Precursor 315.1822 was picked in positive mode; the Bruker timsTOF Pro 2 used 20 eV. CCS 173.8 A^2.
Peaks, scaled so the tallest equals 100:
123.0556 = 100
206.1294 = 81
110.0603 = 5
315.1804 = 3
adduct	[M+H]+
formula	C17H22N4O2
precursor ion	C17H23N4O2+
groups	amide, pyridine, piperidine, pyrazole
smiles	CCn1cc(C(=O)N2CCC(Oc3cccc(C)n3)CC2)cn1
